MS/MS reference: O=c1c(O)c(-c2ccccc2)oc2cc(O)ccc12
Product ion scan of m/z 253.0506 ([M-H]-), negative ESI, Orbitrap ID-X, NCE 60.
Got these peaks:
(253.0505, 100) C15H9O4-
(208.0527, 98) C14H8O2-
(195.0448, 89)
(180.0578, 62)
(223.0399, 55)
(197.0605, 52)
(236.0477, 31) C15H8O3-
(92.0264, 30)
